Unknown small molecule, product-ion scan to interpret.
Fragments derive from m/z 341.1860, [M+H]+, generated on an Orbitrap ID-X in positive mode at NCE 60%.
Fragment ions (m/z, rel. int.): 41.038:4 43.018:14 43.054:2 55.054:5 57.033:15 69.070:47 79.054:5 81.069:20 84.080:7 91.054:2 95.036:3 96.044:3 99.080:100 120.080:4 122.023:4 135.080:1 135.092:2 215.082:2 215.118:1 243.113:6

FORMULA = C20H24N2O3
GROUPS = amide, benzene ring, pyridine
SMILES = CCN(C(=O)c1ccnc(OCC2CCOCC2)c1)c1ccccc1
